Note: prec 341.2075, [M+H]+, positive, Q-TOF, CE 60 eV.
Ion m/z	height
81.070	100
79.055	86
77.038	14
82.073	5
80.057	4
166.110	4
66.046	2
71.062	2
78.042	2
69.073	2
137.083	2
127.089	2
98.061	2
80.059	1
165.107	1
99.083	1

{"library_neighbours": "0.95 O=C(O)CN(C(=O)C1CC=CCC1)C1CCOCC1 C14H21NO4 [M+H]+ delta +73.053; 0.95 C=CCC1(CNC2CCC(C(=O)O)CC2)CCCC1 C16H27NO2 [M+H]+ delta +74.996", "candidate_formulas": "C17H28N2O5 (+1.2 ppm), C15H30F2N2O2S (+1.8 ppm), C17H28F4O2 (-6.8 ppm); 33 CHNOPSFCl formulas within 10 ppm", "formula": "C17H28N2O5", "fragments": "81.070 C6H9+, 79.055 C6H7+, 77.038 C6H5+", "smiles": "C1COCC1(C(=O)O)N1CCN(C(=O)C2(CCOC)CCC2)CC1"}
